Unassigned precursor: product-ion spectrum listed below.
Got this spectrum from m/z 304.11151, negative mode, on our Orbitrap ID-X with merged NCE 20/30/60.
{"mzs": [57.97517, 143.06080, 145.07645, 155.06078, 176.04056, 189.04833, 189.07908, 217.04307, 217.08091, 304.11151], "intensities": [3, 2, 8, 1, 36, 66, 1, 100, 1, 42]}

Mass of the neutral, [M-H]- basis: 304.11151 + 1.0073 = 305.1188 Da
Candidates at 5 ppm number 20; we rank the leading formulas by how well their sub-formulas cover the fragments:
C8H16FN9OS +1.7 ppm, 99%
C15H19N3O2S -3.3 ppm, 99%
C8H22ClFN5O2P +1.4 ppm, 96%
C14H21ClFNO3 -2.0 ppm, 92%
C9H18F3N3O5 -3.5 ppm, 92%
Parsimony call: C15H19N3O2S (-3.3 ppm, RDBE 8) beats C8H16FN9OS, which covers the fragments equally but needs more heteroatom kinds.
Key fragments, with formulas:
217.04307 C11H9N2OS-, loss of morpholine (C4H9NO)
189.04833 C10H9N2S-, loss of C5H9NO2
176.04056 C9H8N2S-, loss of C6H10NO2
145.07645 C9H9N2-, loss of C6H9NO2S
57.97517 CNS-, loss of C14H18N2O2
Observed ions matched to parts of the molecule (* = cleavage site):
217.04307 *C(=O)CSc1nc2c(C)c(C)ccc2[nH]1
189.04833 *CSc1nc2c(C)c(C)ccc2[nH]1
176.04056 *Sc1nc2c(C)c(C)ccc2[nH]1
145.07645 *c1nc2c(C)c(C)ccc2[nH]1
Confirmed: N1(C(=O)CSc2nc3c(C)c(C)ccc3[nH]2)CCOCC1 (C15H19N3O2S).
